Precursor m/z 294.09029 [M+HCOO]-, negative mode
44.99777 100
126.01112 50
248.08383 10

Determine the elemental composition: C14H16ClNO. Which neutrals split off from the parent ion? CH2O2 (formic acid from the adduct) to 248.08383. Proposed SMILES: C1CCC2C(C1)C2C(=O)Nc1cccc(Cl)c1. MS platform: Orbitrap ID-X. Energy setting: 60% (normalized).
